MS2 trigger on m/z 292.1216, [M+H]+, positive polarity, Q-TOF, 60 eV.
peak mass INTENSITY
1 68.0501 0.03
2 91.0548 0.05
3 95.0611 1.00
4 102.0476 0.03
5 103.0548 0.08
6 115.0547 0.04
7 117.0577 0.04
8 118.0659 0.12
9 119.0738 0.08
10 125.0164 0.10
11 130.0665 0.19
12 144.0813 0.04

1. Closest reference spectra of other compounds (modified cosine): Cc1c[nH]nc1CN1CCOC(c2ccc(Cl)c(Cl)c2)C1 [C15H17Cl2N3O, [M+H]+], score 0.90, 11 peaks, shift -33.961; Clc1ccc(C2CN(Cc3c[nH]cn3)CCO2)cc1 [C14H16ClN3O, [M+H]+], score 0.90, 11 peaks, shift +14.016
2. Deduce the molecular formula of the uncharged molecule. C15H18ClN3O
3. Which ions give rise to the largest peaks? 130.0665 C9H8N+; 125.0164 C7H6Cl+; 118.0659 C8H8N+; 103.0548 C8H7+; 95.0611 C5H7N2+
4. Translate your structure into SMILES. Cc1c[nH]nc1CN1CCOC(c2ccccc2Cl)C1
